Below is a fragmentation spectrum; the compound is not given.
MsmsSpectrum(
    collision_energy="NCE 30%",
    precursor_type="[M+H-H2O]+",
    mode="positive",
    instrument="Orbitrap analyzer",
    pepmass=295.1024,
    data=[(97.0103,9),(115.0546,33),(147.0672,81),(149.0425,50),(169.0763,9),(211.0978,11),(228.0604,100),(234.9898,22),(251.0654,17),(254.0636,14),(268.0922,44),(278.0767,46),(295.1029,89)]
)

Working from [M+H-H2O]+: M = 295.1024 + 17.0033 = 312.1057 Da.
Candidates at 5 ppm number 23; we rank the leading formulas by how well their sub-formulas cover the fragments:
C16H16N4OS +3.9 ppm, 90%
C13H17FN4O2S +0.2 ppm, 87%
C8H17F5N4OS +4.4 ppm, 70%
C11H19F2N2O4P +2.0 ppm, 53%
C10H15F3N4O4 +3.7 ppm, 53%
Taking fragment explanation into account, C16H16N4OS ranks highest (+3.9 ppm; RDBE 11).
Key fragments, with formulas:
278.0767 C16H12N3S+, loss of ammonia (H3N)
254.0636 C13H10N4S+, loss of C3H5
149.0425 C9H9S+, loss of C7H6N4
147.0672 C7H7N4+, loss of C9H8S
The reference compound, OC(CNc1ncnc2ncccc12)(c1cccs1)C1CC1, has the formula C16H16N4OS.
